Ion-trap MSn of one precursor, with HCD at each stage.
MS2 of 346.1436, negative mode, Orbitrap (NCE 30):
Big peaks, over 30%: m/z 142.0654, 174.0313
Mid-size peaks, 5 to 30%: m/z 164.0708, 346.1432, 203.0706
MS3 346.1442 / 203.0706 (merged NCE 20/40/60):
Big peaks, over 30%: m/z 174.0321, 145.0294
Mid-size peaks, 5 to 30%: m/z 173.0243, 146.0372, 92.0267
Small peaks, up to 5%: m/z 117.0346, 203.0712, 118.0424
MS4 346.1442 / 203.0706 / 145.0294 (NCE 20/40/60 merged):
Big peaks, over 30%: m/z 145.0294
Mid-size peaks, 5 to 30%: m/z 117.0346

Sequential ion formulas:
C22H20NO3-, minus C10H9N gives C12H11O3-, minus C3H6O gives C9H5O2-
ADDUCT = [M-H]-
FORMULA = C22H21NO3
NAME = 4-(4-ethoxyphenyl)-N-(1-naphthyl)-4-oxobutanamide
SMILES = CCOc1ccc(C(=O)CCC(=O)Nc2cccc3ccccc23)cc1
